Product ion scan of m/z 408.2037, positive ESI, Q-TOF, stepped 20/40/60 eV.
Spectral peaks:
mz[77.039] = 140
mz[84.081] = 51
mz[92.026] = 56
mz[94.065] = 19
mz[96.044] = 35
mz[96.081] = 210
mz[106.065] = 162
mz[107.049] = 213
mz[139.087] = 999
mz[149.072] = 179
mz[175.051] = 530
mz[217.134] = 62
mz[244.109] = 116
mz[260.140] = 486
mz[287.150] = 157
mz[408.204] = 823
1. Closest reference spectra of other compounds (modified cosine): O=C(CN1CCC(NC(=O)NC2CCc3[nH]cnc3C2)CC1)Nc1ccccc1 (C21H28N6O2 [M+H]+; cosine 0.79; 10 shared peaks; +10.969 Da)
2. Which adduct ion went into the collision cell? [M+H]+
3. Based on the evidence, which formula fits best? C22H25N5O3
4. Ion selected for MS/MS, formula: C22H26N5O3+
5. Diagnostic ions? 77.039 = phenyl
6. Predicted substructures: amide, methoxy, tertiary amine, benzene ring, piperidine
7. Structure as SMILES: COc1cccc(-c2noc(NC3CCN(CC(=O)Nc4ccccc4)CC3)n2)c1
